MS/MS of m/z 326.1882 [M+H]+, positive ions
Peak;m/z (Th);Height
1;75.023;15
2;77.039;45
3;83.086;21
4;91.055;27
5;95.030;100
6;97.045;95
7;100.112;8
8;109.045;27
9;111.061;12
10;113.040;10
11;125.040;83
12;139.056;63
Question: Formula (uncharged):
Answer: C16H24FN3O3
Question: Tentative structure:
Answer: CC(NC(N)=O)C(=O)NC(COc1ccccc1F)C(C)(C)C
Question: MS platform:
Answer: Bruker timsTOF Pro 2
Question: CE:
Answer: 60 eV
Question: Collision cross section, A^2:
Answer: 177.8
